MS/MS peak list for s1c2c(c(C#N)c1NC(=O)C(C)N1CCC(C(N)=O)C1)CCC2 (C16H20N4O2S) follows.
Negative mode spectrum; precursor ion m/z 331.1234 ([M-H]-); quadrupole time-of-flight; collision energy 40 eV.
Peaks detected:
135.0153 29
136.0229 324
161.0187 38
162.0259 999
246.0710 24
260.0869 84
288.1170 21
331.1252 137
Ion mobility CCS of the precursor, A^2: 181.7
